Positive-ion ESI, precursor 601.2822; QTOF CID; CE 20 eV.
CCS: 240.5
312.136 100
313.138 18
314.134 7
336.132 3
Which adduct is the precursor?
[2M+Na]+
So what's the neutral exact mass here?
289.1460
Which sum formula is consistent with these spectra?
C12H23N3O3S
Best-matching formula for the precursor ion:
C24H46N6NaO6S2+
